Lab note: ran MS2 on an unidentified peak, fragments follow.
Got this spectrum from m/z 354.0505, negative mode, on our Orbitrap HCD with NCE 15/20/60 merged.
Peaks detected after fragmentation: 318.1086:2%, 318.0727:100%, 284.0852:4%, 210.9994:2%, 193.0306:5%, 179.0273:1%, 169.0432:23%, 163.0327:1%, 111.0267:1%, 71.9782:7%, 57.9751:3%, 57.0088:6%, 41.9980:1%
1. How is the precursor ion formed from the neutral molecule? [M+Cl]-
2. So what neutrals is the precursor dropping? ClH (hydrogen chloride) to 318.0727
3. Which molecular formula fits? C15H17N3OS2
4. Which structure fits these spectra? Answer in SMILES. N(NC(=S)NCc1ccccc1)C(=O)c1csc(CC)c1
